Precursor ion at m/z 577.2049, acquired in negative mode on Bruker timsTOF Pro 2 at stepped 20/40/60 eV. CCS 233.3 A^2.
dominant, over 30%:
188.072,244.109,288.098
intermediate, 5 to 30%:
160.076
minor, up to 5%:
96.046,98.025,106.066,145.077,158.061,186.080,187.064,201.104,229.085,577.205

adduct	[2M-H]-
neutral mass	289.1063
formula	C14H15N3O4
fragments	288.098 C14H14N3O4-; 244.109 C13H14N3O2-; 188.072 C11H10NO2-; 160.076 C10H10NO-
smiles	Cc1noc(CCC(=O)Nc2cccc(CC(=O)O)c2)n1
name	2-{3-[3-(3-methyl-1,2,4-oxadiazol-5-yl)propanamido]phenyl}acetic acid
